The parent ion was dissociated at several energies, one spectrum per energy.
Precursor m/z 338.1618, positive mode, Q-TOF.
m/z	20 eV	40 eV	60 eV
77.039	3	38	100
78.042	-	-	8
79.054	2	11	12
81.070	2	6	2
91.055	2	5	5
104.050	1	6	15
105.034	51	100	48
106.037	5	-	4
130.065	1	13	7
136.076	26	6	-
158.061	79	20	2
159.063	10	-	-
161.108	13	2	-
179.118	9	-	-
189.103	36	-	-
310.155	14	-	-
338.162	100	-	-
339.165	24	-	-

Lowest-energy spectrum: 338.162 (C18H20N5O2+) on top. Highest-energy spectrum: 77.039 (C6H5+) on top.
Name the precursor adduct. [M+H]+
Can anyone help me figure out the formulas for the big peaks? 136.076 C8H10NO+; 105.034 C7H5O+; 104.050 C7H6N+; 79.054 C6H7+; 77.039 C6H5+
Formula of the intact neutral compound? C18H19N5O2
Compound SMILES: C1CCCc2c(Cn3cc(CNC(=O)c4ccccc4)nn3)noc21
